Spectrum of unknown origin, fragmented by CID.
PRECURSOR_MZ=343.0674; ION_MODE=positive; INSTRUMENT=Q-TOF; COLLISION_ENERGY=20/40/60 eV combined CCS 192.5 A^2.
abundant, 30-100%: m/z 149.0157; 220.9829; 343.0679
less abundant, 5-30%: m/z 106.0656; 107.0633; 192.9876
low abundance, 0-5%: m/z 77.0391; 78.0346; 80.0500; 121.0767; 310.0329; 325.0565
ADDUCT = [M+H]+
NEUTRAL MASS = 342.0594
PRECURSOR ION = C18H16ClN2OS+
FORMULA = C18H15ClN2OS
SMILES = CC(NC(=O)c1ccc(-c2ccc(Cl)cc2)s1)c1cccnc1
NAME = 5-(4-chlorophenyl)-N-[1-(pyridin-3-yl)ethyl]thiophene-2-carboxamide
